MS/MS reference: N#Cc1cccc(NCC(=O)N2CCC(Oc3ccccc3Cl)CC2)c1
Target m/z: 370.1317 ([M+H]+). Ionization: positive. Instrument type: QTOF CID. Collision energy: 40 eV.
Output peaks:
84.0819 13 C5H10N+
102.0349 2 C7H4N+
104.0504 4 C7H6N+
131.0611 100 C8H7N2+
212.0845 6 C11H15ClNO+
